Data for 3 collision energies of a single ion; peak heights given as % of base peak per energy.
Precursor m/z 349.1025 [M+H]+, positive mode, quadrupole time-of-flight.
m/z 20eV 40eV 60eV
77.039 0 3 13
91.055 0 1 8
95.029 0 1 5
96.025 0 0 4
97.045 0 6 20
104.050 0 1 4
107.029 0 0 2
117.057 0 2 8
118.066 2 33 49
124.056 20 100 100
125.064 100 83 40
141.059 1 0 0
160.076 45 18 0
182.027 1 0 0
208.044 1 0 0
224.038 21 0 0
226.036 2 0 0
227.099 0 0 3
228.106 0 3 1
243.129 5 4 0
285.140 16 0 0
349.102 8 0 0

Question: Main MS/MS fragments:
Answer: 224.038 C10H10NO3S+, 124.056 C7H7FN+, 118.066 C8H8N+, 97.045 C6H6F+, 77.039 C6H5+
Question: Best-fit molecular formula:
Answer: C17H17FN2O3S
Question: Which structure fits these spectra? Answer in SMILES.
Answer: CC(=O)N1CCc2ccc(S(=O)(=O)Nc3ccc(F)cc3C)cc21
Question: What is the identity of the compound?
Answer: 1-acetyl-N-(4-fluoro-2-methylphenyl)-2,3-dihydro-1H-indole-6-sulfonamide
